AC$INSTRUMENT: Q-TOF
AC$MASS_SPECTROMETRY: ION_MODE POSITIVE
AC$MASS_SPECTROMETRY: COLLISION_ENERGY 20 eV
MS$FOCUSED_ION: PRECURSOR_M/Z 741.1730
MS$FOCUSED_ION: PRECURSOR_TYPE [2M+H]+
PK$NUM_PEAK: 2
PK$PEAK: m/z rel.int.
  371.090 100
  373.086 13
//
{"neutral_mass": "370.0821", "formula": "C16H19FN2O3S2", "precursor_ion": "C32H39F2N4O6S4+"}
